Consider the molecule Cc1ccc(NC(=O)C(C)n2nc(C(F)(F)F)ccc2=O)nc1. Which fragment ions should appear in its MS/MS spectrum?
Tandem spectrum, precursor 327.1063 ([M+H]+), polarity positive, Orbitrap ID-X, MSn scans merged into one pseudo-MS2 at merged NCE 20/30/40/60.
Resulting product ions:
65.0385:42; 68.9946:10 <CF3+>; 69.0134:23; 92.0494:11 <C6H6N+>; 97.0083:33;
109.0759:69 <C6H9N2+>; 110.0599:27; 145.0207:19 <C5H3F2N2O+>; 165.0270:71 <C5H4F3N2O+>; 191.0426:100 <C7H6F3N2O+>;
219.0375:40 <C8H6F3N2O2+>; 327.1059:29 <C14H14F3N4O2+>
